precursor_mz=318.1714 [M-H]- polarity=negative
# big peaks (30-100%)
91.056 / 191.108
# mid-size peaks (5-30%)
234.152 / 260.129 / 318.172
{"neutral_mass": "319.1784", "candidate_formulas": "C18H25NO4 (+1.0 ppm), C11H22F5N5 (-2.7 ppm), C12H26N5O3P (+4.2 ppm), C8H24ClF2N9 (-7.7 ppm), C14H21N7O2 (+9.4 ppm); 20 CHNOPSFCl formulas within 10 ppm", "formula": "C18H25NO4", "fragments": "260.129 C15H18NO3-, 234.152 C14H20NO2-, 91.056 C7H7-", "name": "4-[2-(2,2-dimethylpropyl)benzoyl]-2-methylmorpholine-2-carboxylic acid", "smiles": "CC(C)(C)Cc1ccccc1C(=O)N1CCOC(C)(C(=O)O)C1", "instrument": "Bruker timsTOF Pro 2", "collision_energy": "40 eV", "ccs": "178.9"}
